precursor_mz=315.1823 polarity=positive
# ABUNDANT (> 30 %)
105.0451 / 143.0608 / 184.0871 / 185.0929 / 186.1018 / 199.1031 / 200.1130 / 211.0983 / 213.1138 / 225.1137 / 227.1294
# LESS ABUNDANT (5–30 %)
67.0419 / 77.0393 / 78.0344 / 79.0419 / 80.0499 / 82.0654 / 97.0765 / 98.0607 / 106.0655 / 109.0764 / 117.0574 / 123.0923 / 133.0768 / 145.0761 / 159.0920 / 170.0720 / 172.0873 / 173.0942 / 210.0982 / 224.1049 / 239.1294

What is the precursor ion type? [M+H]+
State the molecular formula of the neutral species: C17H22N4O2
Interpreted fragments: 213.1138 C12H13N4+; 211.0983 C12H11N4+; 105.0451 C6H5N2+
Annotation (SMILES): Cc1nc(-c2ccncc2)nc(N2CCOC(CO)CC2)c1C
Instrument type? Bruker timsTOF Pro 2
CE: 60 eV
Collision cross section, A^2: 179.7
